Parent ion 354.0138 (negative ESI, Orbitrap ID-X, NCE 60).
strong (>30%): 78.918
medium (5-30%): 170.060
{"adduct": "[M-H]-", "formula": "C18H14BrNO2", "precursor_ion": "C18H13BrNO2-", "name": "N-benzyl-7-bromo-1-benzoxepine-4-carboxamide", "smiles": "c1ccccc1CNC(=O)C1=Cc2cc(Br)ccc2OC=C1"}
